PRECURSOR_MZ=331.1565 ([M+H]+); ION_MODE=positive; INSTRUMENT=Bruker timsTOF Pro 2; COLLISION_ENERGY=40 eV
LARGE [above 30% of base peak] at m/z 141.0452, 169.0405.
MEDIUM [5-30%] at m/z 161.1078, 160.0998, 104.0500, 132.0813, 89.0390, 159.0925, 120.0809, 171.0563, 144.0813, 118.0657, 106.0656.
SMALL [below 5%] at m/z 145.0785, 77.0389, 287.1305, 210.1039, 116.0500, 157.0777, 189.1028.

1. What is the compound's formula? C20H18N4O
2. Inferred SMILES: N#Cc1nc(-c2ccccc2)oc1N1CCN(c2ccccc2)CC1
